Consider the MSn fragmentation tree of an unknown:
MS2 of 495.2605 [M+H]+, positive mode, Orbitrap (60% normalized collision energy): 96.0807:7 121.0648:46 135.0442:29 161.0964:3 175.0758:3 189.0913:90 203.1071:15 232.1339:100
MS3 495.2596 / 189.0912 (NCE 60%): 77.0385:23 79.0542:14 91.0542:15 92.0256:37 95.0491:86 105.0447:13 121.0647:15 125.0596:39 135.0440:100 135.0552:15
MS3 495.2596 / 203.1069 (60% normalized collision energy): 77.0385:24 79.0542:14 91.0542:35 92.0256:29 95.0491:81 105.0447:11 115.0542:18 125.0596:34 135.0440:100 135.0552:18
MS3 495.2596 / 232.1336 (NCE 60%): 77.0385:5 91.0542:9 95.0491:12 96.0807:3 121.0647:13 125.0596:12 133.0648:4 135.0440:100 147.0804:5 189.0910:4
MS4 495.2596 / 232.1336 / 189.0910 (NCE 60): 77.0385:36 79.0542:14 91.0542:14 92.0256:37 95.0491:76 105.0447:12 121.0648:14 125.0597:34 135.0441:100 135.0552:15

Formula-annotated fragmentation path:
C27H35N4O5+, minus C15H22N4O3 gives C12H13O2+
C27H35N4O5+, minus C14H20N4O3 gives C13H15O2+
C27H35N4O5+, minus C13H17N3O3 gives C14H18NO2+, minus C2H5N gives C12H13O2+
1. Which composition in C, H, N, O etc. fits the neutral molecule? C27H34N4O5
2. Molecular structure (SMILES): COc1ccc(C(=O)C2CCN(CC(=O)N(Cc3nc4c(c(=O)[nH]3)COCC4)CC3CC3)CC2)cc1
3. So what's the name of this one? NVP-TNKS656
